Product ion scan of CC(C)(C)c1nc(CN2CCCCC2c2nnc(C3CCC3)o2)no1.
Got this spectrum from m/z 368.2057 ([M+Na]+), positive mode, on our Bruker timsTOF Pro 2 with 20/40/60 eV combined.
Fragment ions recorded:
220.1445/1000 C12H18N3O+
368.2052/976 C18H27N5NaO2+
139.0871/954 C7H11N2O+
96.0809/316 C6H10N+
222.1614/175 C12H20N3O+
83.0726/43 C5H9N+
163.0854/40 C9H11N2O+
82.0663/33 C5H8N+
CCS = 196.6
